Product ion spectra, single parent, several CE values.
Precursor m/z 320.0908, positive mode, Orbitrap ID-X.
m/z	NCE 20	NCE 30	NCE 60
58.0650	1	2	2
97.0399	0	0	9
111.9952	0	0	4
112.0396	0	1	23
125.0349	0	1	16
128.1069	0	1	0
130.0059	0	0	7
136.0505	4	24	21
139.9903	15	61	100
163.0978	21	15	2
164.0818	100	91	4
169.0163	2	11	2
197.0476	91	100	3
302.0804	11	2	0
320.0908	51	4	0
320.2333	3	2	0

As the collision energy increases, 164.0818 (C8H10N3O+) gives way to 139.9903 (C6H3ClNO+) as the dominant ion.
1. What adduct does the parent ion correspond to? [M+H]+
2. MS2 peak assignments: 302.0804 C14H13ClN5O+, 197.0476 C9H10ClN2O+, 169.0163 C7H6ClN2O+, 164.0818 C8H10N3O+, 163.0978 C8H11N4+, 139.9903 C6H3ClNO+, 136.0505 C6H6N3O+, 125.0349 C5H5N2O2+
3. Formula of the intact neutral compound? C14H14ClN5O2
4. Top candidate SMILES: c1cncc(C(=O)NCCCNC(=O)c2cccnc2Cl)n1
